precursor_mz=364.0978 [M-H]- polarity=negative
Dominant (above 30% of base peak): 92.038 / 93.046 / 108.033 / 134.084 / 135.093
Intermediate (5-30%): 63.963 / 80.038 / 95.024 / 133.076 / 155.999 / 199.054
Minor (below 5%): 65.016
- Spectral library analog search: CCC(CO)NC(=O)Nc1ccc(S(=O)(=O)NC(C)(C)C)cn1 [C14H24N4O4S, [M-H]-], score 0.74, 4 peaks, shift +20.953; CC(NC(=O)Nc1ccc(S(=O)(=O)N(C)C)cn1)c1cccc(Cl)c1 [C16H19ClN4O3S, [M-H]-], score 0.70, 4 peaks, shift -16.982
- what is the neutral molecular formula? C16H19N3O5S
- MS2 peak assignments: 135.093 C8H11N2-; 93.046 C5H5N2-; 92.038 C5H4N2-; 80.038 C4H4N2-; 63.963 O2S-
- Index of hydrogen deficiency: 9
- Resolved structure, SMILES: COc1ccc(NS(=O)(=O)c2cn3c(n2)CCCC3C)cc1C(=O)O
- MS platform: Bruker timsTOF Pro 2
- Collision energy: 60 eV
- Collision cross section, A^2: 176.1
